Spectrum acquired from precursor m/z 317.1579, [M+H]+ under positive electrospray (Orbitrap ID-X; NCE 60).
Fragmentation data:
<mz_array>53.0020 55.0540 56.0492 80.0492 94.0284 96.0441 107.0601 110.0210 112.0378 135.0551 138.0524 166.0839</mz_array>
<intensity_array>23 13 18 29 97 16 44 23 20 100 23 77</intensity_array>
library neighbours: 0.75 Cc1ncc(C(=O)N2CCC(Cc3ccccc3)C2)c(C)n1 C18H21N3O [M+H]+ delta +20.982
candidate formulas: C14H19F3N4O (-1.5 ppm), C13H23F3O5 (+2.7 ppm), C9H17FN10O2 (-4.3 ppm); 20 CHNOPSFCl formulas within 5 ppm
formula: C14H19F3N4O
fragments: 166.0839 C7H11F3N+, 135.0551 C7H7N2O+, 107.0601 C6H7N2+
smiles: Cc1ncc(C(=O)NC2CCCN(CC(F)(F)F)C2)c(C)n1
